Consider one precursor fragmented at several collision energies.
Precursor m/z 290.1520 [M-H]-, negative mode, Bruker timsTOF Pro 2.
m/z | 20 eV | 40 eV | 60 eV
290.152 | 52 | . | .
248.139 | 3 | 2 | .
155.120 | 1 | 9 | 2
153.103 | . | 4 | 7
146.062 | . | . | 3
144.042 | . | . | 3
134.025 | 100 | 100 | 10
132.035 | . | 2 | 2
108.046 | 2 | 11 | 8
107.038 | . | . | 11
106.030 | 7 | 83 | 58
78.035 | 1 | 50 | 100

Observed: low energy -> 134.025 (C7H4NO2-) base peak; high energy -> 78.035 (C5H4N-) base peak.
- Identify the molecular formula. C15H21N3O3
- Structure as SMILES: C(=O)(Cc1ccc(O)cn1)N1CCCCC1CNC(C)=O
